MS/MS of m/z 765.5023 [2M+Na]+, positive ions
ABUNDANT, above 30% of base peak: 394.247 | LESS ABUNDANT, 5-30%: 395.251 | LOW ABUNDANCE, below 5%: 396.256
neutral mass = 371.2573
formula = C22H33N3O2
precursor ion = C44H66N6NaO4+
instrument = Bruker timsTOF Pro 2
collision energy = 40 eV
ccs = 294.2
